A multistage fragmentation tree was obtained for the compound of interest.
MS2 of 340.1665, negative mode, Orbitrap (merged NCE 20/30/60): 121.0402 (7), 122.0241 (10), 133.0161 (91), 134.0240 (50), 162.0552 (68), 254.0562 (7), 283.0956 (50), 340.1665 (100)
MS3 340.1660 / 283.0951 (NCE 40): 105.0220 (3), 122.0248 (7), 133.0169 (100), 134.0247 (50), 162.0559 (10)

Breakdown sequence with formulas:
C19H22N3O3-, minus C4H9 gives C15H13N3O3-
What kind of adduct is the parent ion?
[M-H]-
Predicted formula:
C19H23N3O3
Q: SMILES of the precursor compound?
CCCCOc1ccc(C=NNC(=O)c2cccnc2)cc1OCC
